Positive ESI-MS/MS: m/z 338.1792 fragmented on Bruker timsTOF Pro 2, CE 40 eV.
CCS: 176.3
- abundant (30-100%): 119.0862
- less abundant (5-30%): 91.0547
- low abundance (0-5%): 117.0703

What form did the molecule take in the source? [M+H]+
Possible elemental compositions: C8H23ClF3N9 (+0.7 ppm), C18H27NO3S (+2.3 ppm), C14H27NO8 (-5.2 ppm), C15H23N5O4 (-9.1 ppm); 29 CHNOPSFCl formulas within 10 ppm
Based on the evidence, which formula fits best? C18H27NO3S
Fragment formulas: 119.0862 C9H11+, 91.0547 C7H7+
What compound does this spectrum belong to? 3-{[(2,6-dimethylphenyl)methyl][(oxolan-2-yl)methyl]amino}-1lambda6-thiolane-1,1-dione
SMILES: C1(N(Cc2c(C)cccc2C)CC2CCCO2)CCS(=O)(=O)C1
